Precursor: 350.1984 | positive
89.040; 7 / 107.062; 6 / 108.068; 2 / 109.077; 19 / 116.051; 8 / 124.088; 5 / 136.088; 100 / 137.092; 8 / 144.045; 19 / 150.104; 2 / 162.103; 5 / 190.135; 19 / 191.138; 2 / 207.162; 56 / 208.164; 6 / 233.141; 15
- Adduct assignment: [M+H]+
- Formula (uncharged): C20H23N5O
- Top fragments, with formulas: 207.162 C11H19N4+; 190.135 C11H16N3+; 136.088 C7H10N3+
- Give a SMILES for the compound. Cc1cc(N2CCC(NC(=O)c3cc4ccccc4[nH]3)CC2)nc(C)n1
- Record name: N-[1-(2,6-dimethylpyrimidin-4-yl)piperidin-4-yl]-1H-indole-2-carboxamide
- Instrument: Bruker timsTOF Pro 2
- Energy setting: 60 eV
- CCS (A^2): 196.8
